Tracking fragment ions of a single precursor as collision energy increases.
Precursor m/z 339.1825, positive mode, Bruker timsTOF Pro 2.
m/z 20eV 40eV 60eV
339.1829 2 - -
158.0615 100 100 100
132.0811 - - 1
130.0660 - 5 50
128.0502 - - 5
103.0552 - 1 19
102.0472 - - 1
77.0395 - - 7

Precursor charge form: [M+H]+. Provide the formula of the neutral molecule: C19H22N4O2. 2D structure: Cc1nc(C2(NC(=O)c3cn(C)c4ccccc34)CCCCC2)no1. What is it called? 1-methyl-N-[1-(5-methyl-1,2,4-oxadiazol-3-yl)cyclohexyl]-1H-indole-3-carboxamide.
